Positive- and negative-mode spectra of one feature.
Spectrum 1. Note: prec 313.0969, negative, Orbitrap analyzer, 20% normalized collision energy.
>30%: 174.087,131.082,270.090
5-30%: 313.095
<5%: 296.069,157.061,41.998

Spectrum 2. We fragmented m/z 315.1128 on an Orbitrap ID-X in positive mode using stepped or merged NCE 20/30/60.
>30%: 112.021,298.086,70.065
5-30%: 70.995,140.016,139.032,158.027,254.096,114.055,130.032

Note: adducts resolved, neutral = 314.1042 from 313.0969 as [M-H]-; 314.1055 from 315.1128 as [M+H]+.
{"formula": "C12H18N4O4S", "fragments": "from the [M-H]- precursor, 296.069 C12H14N3O4S-; 270.090 C11H16N3O3S-; 174.087 C6H12N3O3-; 131.082 C5H11N2O2-", "smiles": "Cc1nc(CC(=O)NC(CCCNC(N)=O)C(=O)O)cs1"}
